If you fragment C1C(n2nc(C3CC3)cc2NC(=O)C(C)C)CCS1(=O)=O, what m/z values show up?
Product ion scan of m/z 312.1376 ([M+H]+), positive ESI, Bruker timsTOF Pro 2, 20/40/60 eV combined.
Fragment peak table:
strong (>30%): 312.1380 [C14H22N3O3S+] 124.0879 [C6H10N3+]
medium (5-30%): 242.0965 [C10H16N3O2S+] 194.1295 [C10H16N3O+] 134.0722 [C7H8N3+] 119.0170 [C4H7O2S+] 176.1192 [C10H14N3+] 96.0564
weak (<5%): 83.0479 80.0499 150.1037 [C8H12N3+]
CCS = 173.2
